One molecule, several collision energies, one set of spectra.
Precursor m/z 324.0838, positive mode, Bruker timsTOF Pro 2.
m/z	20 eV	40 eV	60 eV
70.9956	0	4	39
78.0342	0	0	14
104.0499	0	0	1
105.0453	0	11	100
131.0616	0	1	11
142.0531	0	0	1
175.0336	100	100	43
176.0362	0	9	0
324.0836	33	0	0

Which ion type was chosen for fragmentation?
[M+H]+
What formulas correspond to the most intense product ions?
175.0336 C9H7N2S+, 78.0342 C5H4N+, 70.9956 C3H3S+
So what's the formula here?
C14H17N3O2S2
Annotation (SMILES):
N(Cc1csc(-c2ccccn2)n1)C1(C)CCS(=O)(=O)C1
Identify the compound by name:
3-methyl-3-({[2-(pyridin-2-yl)-1,3-thiazol-4-yl]methyl}amino)-1lambda6-thiolane-1,1-dione
